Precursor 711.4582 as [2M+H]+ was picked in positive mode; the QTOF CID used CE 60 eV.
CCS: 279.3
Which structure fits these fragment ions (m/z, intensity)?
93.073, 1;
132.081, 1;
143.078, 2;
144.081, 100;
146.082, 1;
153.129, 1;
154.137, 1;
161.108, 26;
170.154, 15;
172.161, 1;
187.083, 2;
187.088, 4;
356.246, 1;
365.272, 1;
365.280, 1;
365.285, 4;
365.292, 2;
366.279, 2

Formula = C21H29N3O2
Fragments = 187.088 C11H11N2O+; 170.154 C10H20NO+; 161.108 C10H13N2+; 144.081 C10H10N+
Smiles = O=C(NCCc1cccc2[nH]ccc12)NC1CCC2(CCOCC2)CC1
Name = 3-[2-(1H-indol-4-yl)ethyl]-1-{3-oxaspiro[5.5]undecan-9-yl}urea
